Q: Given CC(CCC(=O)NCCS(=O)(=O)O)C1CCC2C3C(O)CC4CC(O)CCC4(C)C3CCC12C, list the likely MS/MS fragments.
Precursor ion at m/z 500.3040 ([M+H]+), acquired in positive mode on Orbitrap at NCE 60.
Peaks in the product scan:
over 30%: 81.0696 [C6H9+], 93.0696 [C7H9+], 95.0853 [C7H11+], 107.0853 [C8H11+], 119.0853 [C9H11+], 126.0218 [C2H8NO3S+], 133.1011 [C10H13+] | 5 to 30%: 105.0696 [C8H9+]
